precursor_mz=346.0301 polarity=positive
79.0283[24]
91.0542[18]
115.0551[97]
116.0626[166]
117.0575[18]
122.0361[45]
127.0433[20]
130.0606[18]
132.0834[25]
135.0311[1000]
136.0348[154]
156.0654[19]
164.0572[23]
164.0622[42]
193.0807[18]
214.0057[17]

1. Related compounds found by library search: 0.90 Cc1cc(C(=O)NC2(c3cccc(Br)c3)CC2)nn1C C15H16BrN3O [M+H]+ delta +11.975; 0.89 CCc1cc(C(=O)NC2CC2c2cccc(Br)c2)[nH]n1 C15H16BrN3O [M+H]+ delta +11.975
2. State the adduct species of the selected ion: [M+H]+
3. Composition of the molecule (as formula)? C14H12BrN5O
4. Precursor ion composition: C14H13BrN5O+
5. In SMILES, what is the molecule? O=c1nc(N2CCc3c(Br)cccc3C2)[nH]c2[nH]ncc12
6. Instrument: Bruker timsTOF Pro 2
7. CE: 60 eV
8. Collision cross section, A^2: 172.9
